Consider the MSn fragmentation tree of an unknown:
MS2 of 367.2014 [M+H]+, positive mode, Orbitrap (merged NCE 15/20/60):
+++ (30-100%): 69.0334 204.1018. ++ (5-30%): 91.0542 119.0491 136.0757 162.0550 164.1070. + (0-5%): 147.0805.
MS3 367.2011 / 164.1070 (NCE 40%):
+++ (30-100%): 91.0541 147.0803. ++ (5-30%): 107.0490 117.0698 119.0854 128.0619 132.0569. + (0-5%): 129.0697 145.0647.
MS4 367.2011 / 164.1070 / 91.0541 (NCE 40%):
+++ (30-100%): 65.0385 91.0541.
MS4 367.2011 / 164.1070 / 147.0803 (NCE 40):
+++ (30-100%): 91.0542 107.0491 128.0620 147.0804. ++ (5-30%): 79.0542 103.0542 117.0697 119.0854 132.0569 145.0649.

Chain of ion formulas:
C22H27N2O3+, minus C12H13NO2 gives C10H14NO+, minus C3H7NO gives C7H7+
C22H27N2O3+, minus C12H13NO2 gives C10H14NO+, minus H3N gives C10H11O+
1. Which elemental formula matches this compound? C22H26N2O3
2. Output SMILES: c1c(C(C)NCCc2ccc3c(c2)CCO3)ccc2c1OC(CC)C(=O)N2
